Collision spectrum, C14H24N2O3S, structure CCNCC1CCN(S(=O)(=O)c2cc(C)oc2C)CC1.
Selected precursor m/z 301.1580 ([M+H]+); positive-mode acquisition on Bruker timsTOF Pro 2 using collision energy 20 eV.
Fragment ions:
above 30% of base peak: 256.101 [C12H18NO3S+] | 5-30%: 301.158 [C14H25N2O3S+] / 258.098 / 159.011 [C6H7O3S+] | below 5%: 192.138 / 98.097 [C6H12N+]
